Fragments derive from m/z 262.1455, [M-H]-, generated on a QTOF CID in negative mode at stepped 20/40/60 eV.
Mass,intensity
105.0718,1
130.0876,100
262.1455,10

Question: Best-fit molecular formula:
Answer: C15H21NO3
Question: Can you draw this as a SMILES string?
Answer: Cc1ccccc1CC(=O)NC(C(=O)O)C(C)(C)C
